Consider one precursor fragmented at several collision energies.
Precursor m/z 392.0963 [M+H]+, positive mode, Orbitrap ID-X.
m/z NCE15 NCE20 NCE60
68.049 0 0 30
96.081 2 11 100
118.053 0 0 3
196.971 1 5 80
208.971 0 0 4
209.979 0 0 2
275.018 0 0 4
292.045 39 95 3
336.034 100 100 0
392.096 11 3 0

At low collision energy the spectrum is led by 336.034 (C14H15BrN3O2+); at high energy, 96.081 (C6H10N+) takes over.
{"fragments": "336.034 C14H15BrN3O2+; 292.045 C13H15BrN3+; 196.971 C7H6BrN2+; 96.081 C6H10N+; 68.049 C4H6N+", "formula": "C18H22BrN3O2", "smiles": "CC(C)(C)OC(=O)N1C2CCC(C2)C1c1nc2ccc(Br)cc2[nH]1"}
